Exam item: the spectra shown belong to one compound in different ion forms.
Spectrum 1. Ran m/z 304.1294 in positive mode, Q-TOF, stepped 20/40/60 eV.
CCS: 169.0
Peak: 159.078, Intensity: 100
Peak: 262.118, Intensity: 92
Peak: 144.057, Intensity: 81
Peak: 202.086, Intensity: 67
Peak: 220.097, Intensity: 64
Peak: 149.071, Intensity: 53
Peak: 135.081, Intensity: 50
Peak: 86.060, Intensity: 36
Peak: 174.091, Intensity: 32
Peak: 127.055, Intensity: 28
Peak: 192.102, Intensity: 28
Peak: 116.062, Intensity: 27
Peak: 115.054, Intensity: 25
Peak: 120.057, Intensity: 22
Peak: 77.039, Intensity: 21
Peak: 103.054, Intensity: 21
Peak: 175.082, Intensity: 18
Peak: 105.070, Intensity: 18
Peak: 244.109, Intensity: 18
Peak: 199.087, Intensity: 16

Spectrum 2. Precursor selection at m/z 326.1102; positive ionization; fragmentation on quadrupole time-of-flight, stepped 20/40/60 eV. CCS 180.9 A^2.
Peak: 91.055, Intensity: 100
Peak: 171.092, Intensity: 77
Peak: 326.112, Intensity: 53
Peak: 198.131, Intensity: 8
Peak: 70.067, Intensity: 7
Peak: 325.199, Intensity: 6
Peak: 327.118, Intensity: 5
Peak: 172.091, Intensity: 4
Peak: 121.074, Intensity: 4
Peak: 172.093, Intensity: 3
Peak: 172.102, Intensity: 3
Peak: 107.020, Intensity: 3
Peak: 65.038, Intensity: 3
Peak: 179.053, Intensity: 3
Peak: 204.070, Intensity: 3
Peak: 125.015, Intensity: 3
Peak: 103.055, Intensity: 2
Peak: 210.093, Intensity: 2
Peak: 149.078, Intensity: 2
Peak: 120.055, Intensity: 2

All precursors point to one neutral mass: 303.1221 from 304.1294 as [M+H]+, 303.1210 from 326.1102 as [M+Na]+.
What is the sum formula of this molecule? C15H17N3O4. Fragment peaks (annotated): from the [M+Na]+ precursor, 91.055 C7H7+, 70.067 C4H8N+. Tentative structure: COc1cccc(C2CC(O)CN2C(=O)c2noc(C)n2)c1.
